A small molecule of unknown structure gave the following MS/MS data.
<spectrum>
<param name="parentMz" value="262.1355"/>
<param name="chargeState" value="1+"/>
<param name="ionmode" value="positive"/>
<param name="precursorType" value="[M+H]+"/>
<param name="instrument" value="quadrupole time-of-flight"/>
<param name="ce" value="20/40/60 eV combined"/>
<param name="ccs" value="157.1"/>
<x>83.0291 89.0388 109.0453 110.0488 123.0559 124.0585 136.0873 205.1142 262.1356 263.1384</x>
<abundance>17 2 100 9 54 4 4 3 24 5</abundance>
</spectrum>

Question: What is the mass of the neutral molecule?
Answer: 261.1277
Question: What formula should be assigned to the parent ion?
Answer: C14H17FN3O+
Question: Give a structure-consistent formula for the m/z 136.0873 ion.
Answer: C7H10N3+
Question: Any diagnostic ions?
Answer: 109.0453 = fluorobenzyl
Question: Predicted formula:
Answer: C14H16FN3O
Question: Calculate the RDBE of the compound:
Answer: 8
Question: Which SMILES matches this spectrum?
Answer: Cc1c(C(=O)N(C)Cc2ccccc2F)cnn1C
Question: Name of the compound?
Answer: N-[(2-fluorophenyl)methyl]-N,1,5-trimethyl-1H-pyrazole-4-carboxamide
